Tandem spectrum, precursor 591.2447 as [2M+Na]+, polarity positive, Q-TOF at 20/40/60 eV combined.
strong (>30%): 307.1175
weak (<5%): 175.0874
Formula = C15H16N4O2
Fragments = 307.1175 C15H16N4NaO2+
Rdbe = 10
Groups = benzene ring; imidazole
Smiles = CCn1c(=O)n(Cc2noc(C3CC3)n2)c2ccccc21
